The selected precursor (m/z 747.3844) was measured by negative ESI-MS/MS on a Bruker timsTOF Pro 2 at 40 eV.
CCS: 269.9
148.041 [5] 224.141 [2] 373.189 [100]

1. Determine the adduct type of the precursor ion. [2M-H]-
2. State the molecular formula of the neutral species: C19H26N4O4
3. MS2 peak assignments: 373.189 C19H25N4O4-, 148.041 C8H6NO2-
4. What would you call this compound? 3-(pyridin-4-yl)-2-{[1-(pyrrolidine-1-carbonyl)piperidin-4-yl]formamido}propanoic acid
5. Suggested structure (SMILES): C1CCCN1C(=O)N1CCC(C(=O)NC(Cc2ccncc2)C(=O)O)CC1
